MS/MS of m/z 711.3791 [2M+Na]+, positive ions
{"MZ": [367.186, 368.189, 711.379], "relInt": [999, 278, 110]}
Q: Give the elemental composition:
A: C17H24N6O2
Q: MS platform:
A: Bruker timsTOF Pro 2
Q: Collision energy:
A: stepped 20/40/60 eV
Q: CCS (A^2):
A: 276.5
